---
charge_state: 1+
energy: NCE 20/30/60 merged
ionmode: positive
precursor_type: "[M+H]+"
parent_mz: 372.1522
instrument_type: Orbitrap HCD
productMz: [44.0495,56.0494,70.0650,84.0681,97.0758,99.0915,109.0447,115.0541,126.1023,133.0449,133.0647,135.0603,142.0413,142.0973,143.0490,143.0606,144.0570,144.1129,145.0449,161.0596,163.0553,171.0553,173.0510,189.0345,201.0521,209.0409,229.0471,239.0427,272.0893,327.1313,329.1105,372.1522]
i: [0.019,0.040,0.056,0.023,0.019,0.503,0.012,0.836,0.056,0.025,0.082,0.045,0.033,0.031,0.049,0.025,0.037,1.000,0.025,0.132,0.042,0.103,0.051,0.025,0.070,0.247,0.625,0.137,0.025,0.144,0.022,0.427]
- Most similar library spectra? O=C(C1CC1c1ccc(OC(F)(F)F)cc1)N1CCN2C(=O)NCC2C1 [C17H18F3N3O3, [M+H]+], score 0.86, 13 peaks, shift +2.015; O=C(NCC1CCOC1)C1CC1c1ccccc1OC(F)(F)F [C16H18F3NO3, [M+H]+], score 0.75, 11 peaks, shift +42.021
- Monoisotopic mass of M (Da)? 371.1457
- Elemental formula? C17H20F3N3O3
- How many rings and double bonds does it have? 8
- What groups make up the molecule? amide, tertiary amine, benzene ring, piperazine, trifluoromethyl
- Proposed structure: c1cc(C2CC2C(=O)N2CCN(CC(N)=O)CC2)ccc1OC(F)(F)F
